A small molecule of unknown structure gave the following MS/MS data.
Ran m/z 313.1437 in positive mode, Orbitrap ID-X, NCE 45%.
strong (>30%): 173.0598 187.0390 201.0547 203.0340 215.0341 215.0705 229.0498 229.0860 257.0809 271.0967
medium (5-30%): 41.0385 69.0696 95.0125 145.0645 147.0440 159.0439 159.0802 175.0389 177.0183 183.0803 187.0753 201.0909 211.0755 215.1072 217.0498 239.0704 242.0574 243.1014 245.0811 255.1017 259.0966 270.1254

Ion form [M+H]+; neutral M computed as 313.1437 - 1.0073 = 312.1364.
Within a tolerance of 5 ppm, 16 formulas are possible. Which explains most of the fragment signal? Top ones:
C10H22FN4O4P +0.5 ppm, 91%
C19H20O4 +0.8 ppm, 100%
C12H20N6O2S -1.3 ppm, 96%
C17H22F2OS +1.5 ppm, 84%
C9H18F2N6O4 +2.1 ppm, 95%
For C19H20O4, m/z 183.0803 corresponds to C13H11O+; C12H20N6O2S offers no such fragment.
The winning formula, C19H20O4, shows a +0.8 ppm deviation and RDBE 10.
Main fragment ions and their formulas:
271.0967 C16H15O4+, loss of C3H6
257.0809 C15H13O4+, loss of C4H8
229.0498 C13H9O4+, loss of C6H12
215.0705 C13H11O3+, loss of C6H10O
215.0341 C12H7O4+, loss of C7H14
203.0340 C11H7O4+, loss of C8H14
201.0547 C12H9O3+, loss of C7H12O
Compound: nor-Dentatin. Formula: C19H20O4. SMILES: C=CC(C)(C)c1c2c(c(O)c3ccc(=O)oc13)C=CC(C)(C)O2.
Class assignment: Pyranocoumarins
Most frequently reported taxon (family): Rutaceae
